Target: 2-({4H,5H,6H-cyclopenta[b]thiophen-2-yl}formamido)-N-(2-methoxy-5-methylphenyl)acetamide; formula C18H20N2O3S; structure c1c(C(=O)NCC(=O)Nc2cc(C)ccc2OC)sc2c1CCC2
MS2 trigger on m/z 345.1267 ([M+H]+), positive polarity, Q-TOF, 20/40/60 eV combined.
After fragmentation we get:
(208.0436) 22 C10H10NO2S+
(180.0487) 8 C9H10NOS+
(153.0187) 5
(151.0218) 100 C8H7OS+
(138.0925) 4 C8H12NO+
(79.0540) 2 C6H7+
CCS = 265.6
